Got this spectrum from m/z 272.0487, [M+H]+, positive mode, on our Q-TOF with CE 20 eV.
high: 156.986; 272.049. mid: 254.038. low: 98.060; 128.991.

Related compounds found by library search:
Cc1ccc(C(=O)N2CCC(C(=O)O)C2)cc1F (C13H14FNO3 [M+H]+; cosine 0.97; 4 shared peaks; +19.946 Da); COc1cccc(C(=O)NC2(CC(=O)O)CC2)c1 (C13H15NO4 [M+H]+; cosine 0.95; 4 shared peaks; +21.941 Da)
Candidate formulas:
C12H11ClFNO3 (+1.0 ppm), C7H15Cl2N5S (-4.1 ppm), C6H12ClFN5O2P (+4.8 ppm), C14H10NO3P (+5.9 ppm); 32 CHNOPSFCl formulas within 10 ppm
What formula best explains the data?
C12H11ClFNO3
Which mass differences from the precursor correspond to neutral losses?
H2O (water) to 254.038
SMILES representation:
O=C(O)C1CCN(C(=O)c2cccc(F)c2Cl)C1
